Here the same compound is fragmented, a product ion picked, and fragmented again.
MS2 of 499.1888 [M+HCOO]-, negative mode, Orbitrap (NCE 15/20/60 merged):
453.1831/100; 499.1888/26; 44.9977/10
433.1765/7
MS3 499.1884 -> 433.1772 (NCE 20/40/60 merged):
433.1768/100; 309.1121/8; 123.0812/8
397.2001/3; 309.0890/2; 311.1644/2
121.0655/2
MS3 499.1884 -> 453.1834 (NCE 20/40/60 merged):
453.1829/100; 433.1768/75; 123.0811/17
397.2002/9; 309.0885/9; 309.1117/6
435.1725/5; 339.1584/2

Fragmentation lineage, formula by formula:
C25H33ClFO7- -(CH3FO2)-> C24H30ClO5-
C25H33ClFO7- -(CH2O2)-> C24H31ClFO5-
{"formula": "C24H32ClFO5", "class": "Lipids and lipid-like molecules > Steroids and steroid derivatives > Pregnane steroids", "smiles": "CC1(C)OC2CC3C4CCC5=CC(=O)CCC5(C)C4(F)C(O)CC3(C)C2(C(=O)CCl)O1", "name": "halcinonide"}
